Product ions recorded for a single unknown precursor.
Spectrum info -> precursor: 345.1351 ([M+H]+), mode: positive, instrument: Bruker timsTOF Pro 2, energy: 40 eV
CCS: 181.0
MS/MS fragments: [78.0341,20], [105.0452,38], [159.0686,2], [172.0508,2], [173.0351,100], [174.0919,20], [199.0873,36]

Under [M+H]+, neutral M equals 345.1351 - 1.0073 = 344.1278 Da.
74 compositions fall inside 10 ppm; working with C20H16N4O2 (+1.4 ppm; RDBE 15).
Main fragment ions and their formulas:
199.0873 C12H11N2O+, loss of C8H6N2O
173.0351 C9H5N2O2+, loss of C11H12N2
Substructure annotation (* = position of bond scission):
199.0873 *C(=O)Nc1cc(CC)nc2ccccc12
173.0351 *C(=O)c1cnc2ccccn2c1=O
Correct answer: CCc1cc(NC(=O)c2cnc3ccccn3c2=O)c2ccccc2n1 with formula C20H16N4O2
